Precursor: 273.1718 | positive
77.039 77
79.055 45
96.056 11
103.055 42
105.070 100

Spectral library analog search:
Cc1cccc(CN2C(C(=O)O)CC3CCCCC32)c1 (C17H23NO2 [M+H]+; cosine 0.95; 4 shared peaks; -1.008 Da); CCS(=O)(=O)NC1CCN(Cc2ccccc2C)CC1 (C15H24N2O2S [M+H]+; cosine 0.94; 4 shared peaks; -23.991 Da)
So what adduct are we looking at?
[M+H]+
Formula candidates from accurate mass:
C15H20N4O (+3.0 ppm), C14H24O5 (+7.9 ppm), C12H24N4OS (-9.4 ppm); 11 CHNOPSFCl formulas within 10 ppm
Chemical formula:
C15H20N4O
Peak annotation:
105.070 C8H9+; 103.055 C8H7+; 96.056 C4H6N3+; 79.055 C6H7+; 77.039 C6H5+
What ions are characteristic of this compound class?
77.039 = phenyl
Assigned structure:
CCN(Cc1ccccc1C)C(=O)CCc1nnc[nH]1
Which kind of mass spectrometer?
Bruker timsTOF Pro 2
Which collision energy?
60 eV
Collision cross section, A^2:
167.6
